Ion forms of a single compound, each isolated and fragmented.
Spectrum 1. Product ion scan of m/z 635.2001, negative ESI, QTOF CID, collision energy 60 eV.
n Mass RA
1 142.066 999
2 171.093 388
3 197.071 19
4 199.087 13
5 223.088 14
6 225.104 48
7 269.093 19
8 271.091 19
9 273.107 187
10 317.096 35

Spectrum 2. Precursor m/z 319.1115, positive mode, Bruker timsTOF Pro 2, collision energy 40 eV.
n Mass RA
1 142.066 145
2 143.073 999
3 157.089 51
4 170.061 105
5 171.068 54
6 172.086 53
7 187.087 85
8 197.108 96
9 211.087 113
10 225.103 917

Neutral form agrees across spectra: 318.1037 from 635.2001 as [2M-H]-; 318.1042 from 319.1115 as [M+H]+.
Formula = C16H18N2O3S
Fragments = from the [M+H]+ precursor, 225.103 C14H13N2O+, 211.087 C13H11N2O+, 170.061 C11H8NO+, 143.073 C10H9N+, 142.066 C10H8N+
Smiles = CSCCC(NC(=O)c1cc(C)nc2ccccc12)C(=O)O
